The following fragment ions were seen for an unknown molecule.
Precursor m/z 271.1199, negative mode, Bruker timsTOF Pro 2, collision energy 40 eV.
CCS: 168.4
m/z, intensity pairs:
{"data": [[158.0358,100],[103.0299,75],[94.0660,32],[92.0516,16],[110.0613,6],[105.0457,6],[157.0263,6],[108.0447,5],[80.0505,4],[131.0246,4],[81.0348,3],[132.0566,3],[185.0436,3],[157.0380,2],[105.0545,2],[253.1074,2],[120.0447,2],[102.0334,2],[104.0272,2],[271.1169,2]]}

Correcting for [M-H]-, the parent compound comes out at 271.1199 + 1.0073 = 272.1272 Da.
Within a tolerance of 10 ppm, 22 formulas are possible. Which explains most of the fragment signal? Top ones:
C14H16N4O2 -0.5 ppm, 98%
C12H21N2O3P -6.6 ppm, 95%
C10H12N10 +9.3 ppm, 94%
A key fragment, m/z 157.0263, matches C8H3N3O- derived from C14H16N4O2 and has no counterpart in C12H21N2O3P.
On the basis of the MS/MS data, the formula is C14H16N4O2 (-0.5 ppm; 9 rings and double bonds).
Peak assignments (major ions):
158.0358 C8H4N3O-, loss of C6H11NO
110.0613 C6H8NO-, loss of C8H7N3O
103.0299 C6H3N2-, loss of C8H12N2O2
94.0660 C6H8N-, loss of C8H7N3O2
92.0516 C6H6N-, loss of C8H9N3O2
Product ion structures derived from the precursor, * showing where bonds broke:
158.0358 *C(=O)Nc1cnn2ccccc12
110.0613 *N1CC2C(CO)C2C1
94.0660 *CC1C2CN(*)CC12
92.0516 *CC1C2CN(*)CC12
Structure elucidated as O=C(Nc1cnn2ccccc12)N1CC2C(CO)C2C1; its formula is C14H16N4O2.
